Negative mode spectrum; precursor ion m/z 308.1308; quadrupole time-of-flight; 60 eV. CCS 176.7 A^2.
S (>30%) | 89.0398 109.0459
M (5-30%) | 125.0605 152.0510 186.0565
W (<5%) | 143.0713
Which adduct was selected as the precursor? [M-H]-
What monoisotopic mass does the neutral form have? 309.1376
Candidate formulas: C16H20FNO4 (+1.4 ppm), C14H22F3NOS (+2.1 ppm), C11H21ClFN5O2 (+4.2 ppm), C17H21F2NS (+5.8 ppm), C14H20ClN5O (+7.9 ppm); 30 CHNOPSFCl formulas within 10 ppm
State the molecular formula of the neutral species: C16H20FNO4
Peak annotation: 186.0565 C11H8NO2-; 125.0605 C7H9O2-; 109.0459 C7H6F-; 89.0398 C7H5-
Translate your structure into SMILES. C1COCCC1C(CNC(=O)c1cc(C)cc(F)c1)C(=O)O
